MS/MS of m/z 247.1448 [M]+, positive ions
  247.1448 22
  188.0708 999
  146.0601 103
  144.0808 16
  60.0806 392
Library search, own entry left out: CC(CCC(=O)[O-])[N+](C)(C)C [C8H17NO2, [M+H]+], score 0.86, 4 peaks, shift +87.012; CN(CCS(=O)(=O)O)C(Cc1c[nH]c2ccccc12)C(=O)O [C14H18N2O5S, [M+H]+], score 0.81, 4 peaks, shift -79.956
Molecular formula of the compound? C14H19N2O2+
Major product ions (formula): 188.0708 C11H10NO2+, 60.0806 C3H10N+
Losses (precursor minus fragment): C3H9N (trimethylamine) to 188.0708
Structurally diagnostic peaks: 60.0806 = protonated trimethylamine
Compound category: Organic acids and derivatives > Carboxylic acids and derivatives > Amino acids, peptides, and analogues
functional_groups: carboxylic acid; quaternary ammonium; benzene ring; indole
Name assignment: Hypaphorine
Output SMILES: C[N+](C)(C)C(Cc1c[nH]c2ccccc12)C(=O)O
Which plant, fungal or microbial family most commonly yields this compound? Fabaceae
Instrument: Orbitrap ID-X
Energy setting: 20% (normalized)
